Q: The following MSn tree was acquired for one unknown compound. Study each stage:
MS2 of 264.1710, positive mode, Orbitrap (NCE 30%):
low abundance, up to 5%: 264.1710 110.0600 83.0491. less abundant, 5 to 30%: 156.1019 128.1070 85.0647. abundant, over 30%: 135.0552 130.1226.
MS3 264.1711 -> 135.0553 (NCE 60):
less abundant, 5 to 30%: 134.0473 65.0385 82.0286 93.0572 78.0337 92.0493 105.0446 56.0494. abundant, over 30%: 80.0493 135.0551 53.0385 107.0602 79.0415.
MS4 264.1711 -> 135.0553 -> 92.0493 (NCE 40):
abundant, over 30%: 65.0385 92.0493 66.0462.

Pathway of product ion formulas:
C14H22N3O2+ -(C7H15NO)-> C7H7N2O+ -(CHNO)-> C6H6N+
Question: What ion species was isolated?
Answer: [M+H]+
Question: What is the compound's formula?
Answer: C14H21N3O2
Question: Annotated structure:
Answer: CCN(CC1CCCO1)C(=O)Nc1ccncc1C
